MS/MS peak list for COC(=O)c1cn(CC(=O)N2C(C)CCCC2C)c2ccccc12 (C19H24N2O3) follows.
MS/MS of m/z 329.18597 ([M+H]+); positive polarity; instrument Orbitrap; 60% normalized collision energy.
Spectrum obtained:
>30%	112.11162 [C7H14N+] 158.05961 [C10H8NO+] 188.07028 [C11H10NO2+]
5-30%	45.03329 [C2H5O+] 55.05392 [C4H7+] 69.06949 [C5H9+] 128.04907 [C9H6N+] 130.06464 [C9H8N+] 144.04393 [C9H6NO+] 144.08037 [C10H10N+] 145.05179 [C9H7NO+] 160.07529 [C10H10NO+] 173.07069 [C10H9N2O+]
<5%	70.06473 [C4H8N+] 95.08515 [C7H11+] 126.12710 [C8H16N+] 143.07260 [C10H9N+] 146.05962 [C9H8NO+] 201.06557 [C11H9N2O2+] 297.16028 [C18H21N2O2+]
